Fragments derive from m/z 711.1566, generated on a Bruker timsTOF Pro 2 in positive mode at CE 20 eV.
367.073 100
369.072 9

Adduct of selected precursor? [2M+Na]+
Monoisotopic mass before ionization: 344.0831
Formula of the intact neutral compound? C17H16N2O4S
Proposed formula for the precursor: C34H32N4NaO8S2+
